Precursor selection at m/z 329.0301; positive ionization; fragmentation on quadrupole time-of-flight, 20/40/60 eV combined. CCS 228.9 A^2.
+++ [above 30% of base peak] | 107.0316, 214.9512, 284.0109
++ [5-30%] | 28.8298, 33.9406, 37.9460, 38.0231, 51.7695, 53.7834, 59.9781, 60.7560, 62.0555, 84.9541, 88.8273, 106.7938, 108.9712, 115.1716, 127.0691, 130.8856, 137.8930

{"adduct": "[M+H]+", "formula": "C13H14BrFN2O2", "fragments": "284.0109 C12H12BrFNO+, 214.9512 C8H5BrFO+, 107.0316 C7H4F+", "neutral_losses": "CH3NO (formamide (or NH3 + CO)) to 284.0109", "smiles": "Cc1c(Br)cc(F)cc1C(=O)NC1(C(N)=O)CCC1"}
